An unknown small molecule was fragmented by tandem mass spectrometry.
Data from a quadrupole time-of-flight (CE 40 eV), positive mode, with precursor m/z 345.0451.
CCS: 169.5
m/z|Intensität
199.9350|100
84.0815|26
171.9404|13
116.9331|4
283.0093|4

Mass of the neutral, [M+H]+ basis: 345.0451 - 1.0073 = 344.0378 Da
Elemental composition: C13H17BrN2O4, +1.9 ppm, RDBE 6.
Diagnostic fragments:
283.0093 C11H12BrN2O2+, loss of C2H6O2
199.9350 C6H3BrNO2+, loss of C7H15NO2
171.9404 C5H3BrNO+, loss of C8H15NO3
84.0815 C5H10N+, loss of C8H8BrNO4; tetrahydropyridinium (piperidine type)
The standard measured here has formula C13H17BrN2O4 and structure O=C(c1c[nH]c(=O)c(Br)c1)N1CCCC(OCCO)C1.
